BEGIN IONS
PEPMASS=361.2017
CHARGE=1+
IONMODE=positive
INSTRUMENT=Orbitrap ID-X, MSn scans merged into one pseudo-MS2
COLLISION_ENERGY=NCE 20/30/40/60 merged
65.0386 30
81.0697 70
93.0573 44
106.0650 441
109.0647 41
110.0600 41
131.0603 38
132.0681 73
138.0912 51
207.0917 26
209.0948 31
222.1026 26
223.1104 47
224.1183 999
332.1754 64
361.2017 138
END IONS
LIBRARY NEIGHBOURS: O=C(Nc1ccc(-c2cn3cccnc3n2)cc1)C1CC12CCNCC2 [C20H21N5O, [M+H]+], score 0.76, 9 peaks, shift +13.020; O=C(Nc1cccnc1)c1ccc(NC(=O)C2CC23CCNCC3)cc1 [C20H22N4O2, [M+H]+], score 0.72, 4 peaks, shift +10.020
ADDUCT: [M+H]+
CANDIDATE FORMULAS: C14H28N6O3S (+0.2 ppm), C13H30ClFN4O4 (+1.3 ppm), C22H24N4O (-1.6 ppm), C12H30FN4O5P (+1.8 ppm), C17H24F4N4 (+2.0 ppm); 25 CHNOPSFCl formulas within 5 ppm
FORMULA: C22H24N4O
FRAGMENTS: 224.1183 C14H14N3+; 132.0681 C8H8N2+; 106.0650 C7H8N+
GROUPS: amide; secondary amine; benzene ring; pyridine; piperidine; imidazole
SMILES: c1ccn2cc(-c3ccc(NC(=O)C4CC45CCNCC5)cc3)nc2c1C
